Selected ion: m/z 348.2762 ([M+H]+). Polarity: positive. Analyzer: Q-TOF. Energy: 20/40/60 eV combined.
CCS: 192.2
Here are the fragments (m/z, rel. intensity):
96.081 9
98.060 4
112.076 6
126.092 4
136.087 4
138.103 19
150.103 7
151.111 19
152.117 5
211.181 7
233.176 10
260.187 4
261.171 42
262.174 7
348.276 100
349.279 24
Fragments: 261.171 C14H21N4O+, 233.176 C13H21N4+, 211.181 C12H23N2O+, 151.111 C10H15O+, 150.103 C8H12N3+, 138.103 C7H12N3+, 112.076 C6H10NO+, 96.081 C6H10N+
Formula: C19H33N5O
Groups: amide, tertiary amine, piperidine, pyrimidine
Smiles: C(C)(NC(=O)C1CCN(Cc2cc(C)nc(N(C)C)n2)CC1)C(C)C
